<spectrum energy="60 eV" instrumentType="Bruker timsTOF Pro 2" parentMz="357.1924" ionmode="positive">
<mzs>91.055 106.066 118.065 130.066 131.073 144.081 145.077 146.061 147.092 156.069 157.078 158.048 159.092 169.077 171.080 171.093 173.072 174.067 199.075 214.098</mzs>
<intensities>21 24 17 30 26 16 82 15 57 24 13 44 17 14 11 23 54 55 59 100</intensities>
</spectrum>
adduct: [M+H]+
neutral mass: 356.1848
precursor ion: C19H25N4O3+
fragments: 214.098 C12H12N3O+, 199.075 C13H11O2+, 174.067 C9H8N3O+, 173.072 C10H9N2O+, 158.048 C9H6N2O+, 147.092 C9H11N2+, 145.077 C9H9N2+, 130.066 C9H8N+
diagnostic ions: 91.055 = benzyl/tropylium
formula: C19H24N4O3
rdbe: 10
groups: amide, benzene ring, pyrrolidine, pyrazole
smiles: Cn1cc(C2CN(C(=O)CCOCc3ccccc3)CC2C(N)=O)cn1
